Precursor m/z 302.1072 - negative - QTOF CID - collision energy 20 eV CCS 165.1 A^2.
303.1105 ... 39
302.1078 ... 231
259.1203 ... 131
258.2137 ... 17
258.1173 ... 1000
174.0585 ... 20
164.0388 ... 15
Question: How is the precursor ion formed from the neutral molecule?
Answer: [M-H]-
Question: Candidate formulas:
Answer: C13H21NO5S (+1.4 ppm), C11H23F2NO2S2 (+2.1 ppm), C15H23Cl2NO (-3.9 ppm), C13H18FNO6 (+8.8 ppm), C11H20F3NO3S (+9.5 ppm); 38 CHNOPSFCl formulas within 10 ppm
Question: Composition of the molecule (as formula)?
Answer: C13H21NO5S
Question: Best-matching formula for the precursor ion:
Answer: C13H20NO5S-
Question: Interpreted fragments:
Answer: 258.1173 C12H20NO3S-
Question: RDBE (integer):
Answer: 4
Question: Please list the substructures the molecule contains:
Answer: carboxylic acid, methoxy, sulfonamide, pyrrolidine
Question: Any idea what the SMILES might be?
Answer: C1CC2N(S(=O)(=O)C3(COC)CC3)CCC2(C(=O)O)C1
